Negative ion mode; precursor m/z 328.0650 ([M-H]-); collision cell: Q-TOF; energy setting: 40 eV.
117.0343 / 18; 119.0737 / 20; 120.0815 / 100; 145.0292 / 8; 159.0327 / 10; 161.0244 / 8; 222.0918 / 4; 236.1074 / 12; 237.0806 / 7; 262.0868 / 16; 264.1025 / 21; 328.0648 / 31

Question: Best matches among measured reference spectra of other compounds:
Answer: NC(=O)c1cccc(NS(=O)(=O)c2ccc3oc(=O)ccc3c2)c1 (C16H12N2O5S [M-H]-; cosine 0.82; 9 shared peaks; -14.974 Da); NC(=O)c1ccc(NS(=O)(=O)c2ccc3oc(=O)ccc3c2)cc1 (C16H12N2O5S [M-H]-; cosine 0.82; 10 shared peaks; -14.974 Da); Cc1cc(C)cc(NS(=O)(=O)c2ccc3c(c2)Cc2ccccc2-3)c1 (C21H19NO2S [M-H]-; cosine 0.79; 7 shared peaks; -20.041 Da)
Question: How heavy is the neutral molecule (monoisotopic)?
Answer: 329.0722
Question: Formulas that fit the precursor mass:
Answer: C17H15NO4S (+0.3 ppm), C9H16F5NO4S (+0.8 ppm), C7H11ClF3N9O (-1.3 ppm), C13H14F2N3O3P (-5.5 ppm); 73 CHNOPSFCl formulas within 10 ppm
Question: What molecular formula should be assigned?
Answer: C17H15NO4S
Question: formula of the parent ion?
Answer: C17H14NO4S-
Question: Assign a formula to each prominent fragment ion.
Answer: 145.0292 C9H5O2-; 120.0815 C8H10N-; 119.0737 C8H9N-; 117.0343 C8H5O-
Question: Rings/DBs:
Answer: 11
Question: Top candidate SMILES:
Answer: Cc1cc(C)cc(NS(=O)(=O)c2ccc3oc(=O)ccc3c2)c1
Question: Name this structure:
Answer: N-(3,5-dimethylphenyl)-2-oxo-2H-chromene-6-sulfonamide
